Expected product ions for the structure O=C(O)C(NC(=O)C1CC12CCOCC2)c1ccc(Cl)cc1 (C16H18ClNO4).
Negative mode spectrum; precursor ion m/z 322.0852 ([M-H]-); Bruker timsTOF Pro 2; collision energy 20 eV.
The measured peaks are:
Ion m/z;Int. [%];annotation
109.0659;14;C7H9O-
248.0794;4;
248.0869;12;C14H15ClNO-
260.0843;5;C15H15ClNO-
278.0962;100;C15H17ClNO2-
Collision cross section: 190.8
